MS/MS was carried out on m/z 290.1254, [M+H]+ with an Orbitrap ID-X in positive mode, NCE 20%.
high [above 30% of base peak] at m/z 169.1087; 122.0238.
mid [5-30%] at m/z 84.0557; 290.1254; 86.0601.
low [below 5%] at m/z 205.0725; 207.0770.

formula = C13H15N5O3
smiles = Cn1ncnc1C1COCCN1C(=O)c1ccc(=O)[nH]c1
